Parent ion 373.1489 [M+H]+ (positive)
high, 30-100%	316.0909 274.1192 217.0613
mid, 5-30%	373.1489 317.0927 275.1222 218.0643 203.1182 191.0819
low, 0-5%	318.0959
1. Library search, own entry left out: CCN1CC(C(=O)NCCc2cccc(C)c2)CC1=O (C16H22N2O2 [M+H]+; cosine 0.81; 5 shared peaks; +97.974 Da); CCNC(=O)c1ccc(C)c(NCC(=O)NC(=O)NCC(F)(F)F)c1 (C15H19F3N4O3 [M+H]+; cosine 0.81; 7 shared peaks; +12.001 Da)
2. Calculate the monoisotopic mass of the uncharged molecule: 372.1409
3. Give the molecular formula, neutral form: C16H19F3N4O3
4. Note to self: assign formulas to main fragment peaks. 316.0909 C13H13F3N3O3+; 274.1192 C14H16N3O3+; 217.0613 C11H9N2O3+
5. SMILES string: Cc1ccc(C(=O)NC2CC2)cc1NCC(=O)NC(=O)NCC(F)(F)F
6. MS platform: Bruker timsTOF Pro 2
7. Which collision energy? 20 eV
8. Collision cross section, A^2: 178.9
